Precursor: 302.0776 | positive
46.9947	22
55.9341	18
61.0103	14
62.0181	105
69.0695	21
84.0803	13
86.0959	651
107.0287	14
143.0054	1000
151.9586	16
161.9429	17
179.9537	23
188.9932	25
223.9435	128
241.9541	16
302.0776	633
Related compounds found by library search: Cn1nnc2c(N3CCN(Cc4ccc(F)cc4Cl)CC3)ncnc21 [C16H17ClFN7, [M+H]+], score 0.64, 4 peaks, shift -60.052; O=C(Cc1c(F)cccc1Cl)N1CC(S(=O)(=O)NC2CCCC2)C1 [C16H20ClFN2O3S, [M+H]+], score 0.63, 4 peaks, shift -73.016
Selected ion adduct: [M+H]+
Molecular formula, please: C14H17ClFNOS
Suggested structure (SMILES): c1(CSCC(=O)N2CCCCC2)c(F)cccc1Cl
Which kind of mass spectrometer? Orbitrap ID-X
Energy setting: NCE 20/30/60 merged
